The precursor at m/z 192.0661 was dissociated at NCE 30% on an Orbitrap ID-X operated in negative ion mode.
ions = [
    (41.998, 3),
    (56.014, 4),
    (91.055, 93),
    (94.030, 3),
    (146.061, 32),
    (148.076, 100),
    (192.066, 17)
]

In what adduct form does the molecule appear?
[M-H]-
State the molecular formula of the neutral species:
C10H11NO3
Key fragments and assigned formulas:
148.076 C9H10NO-, 146.061 C9H8NO-, 91.055 C7H7-, 56.014 C2H2NO-
Neutral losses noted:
CO2 (carbon dioxide) to 148.076; CH2O2 (formic acid (or H2O + CO)) to 146.061
Motif-indicating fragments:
41.998 = cyanate
What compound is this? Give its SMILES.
Cc1cccc(C(=O)NCC(=O)O)c1
So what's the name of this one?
3-Methylhippuric acid
